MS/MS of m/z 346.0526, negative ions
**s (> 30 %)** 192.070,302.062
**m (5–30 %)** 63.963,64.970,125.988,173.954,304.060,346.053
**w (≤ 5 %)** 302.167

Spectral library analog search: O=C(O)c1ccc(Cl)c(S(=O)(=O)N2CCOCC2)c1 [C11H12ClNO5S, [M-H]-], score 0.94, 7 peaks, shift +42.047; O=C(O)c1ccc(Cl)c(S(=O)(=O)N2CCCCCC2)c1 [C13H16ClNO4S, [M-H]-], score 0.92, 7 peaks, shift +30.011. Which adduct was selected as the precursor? [M-H]-. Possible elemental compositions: C14H18ClNO5S (+1.3 ppm), C20H13NO3S (-5.0 ppm), C13H15F2N3O2S2 (+7.2 ppm), C11H17F3NO4PS (+8.9 ppm); 103 CHNOPSFCl formulas within 10 ppm. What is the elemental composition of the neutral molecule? C14H18ClNO5S. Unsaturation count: 6. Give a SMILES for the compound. CC1CCN(S(=O)(=O)c2cc(Cl)cc(C(=O)O)c2)CC(C)O1. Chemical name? rac-3-chloro-5-{[(2R,7S)-2,7-dimethyl-1,4-oxazepan-4-yl]sulfonyl}benzoic acid. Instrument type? Bruker timsTOF Pro 2. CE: 20/40/60 eV combined. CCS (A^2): 176.9.
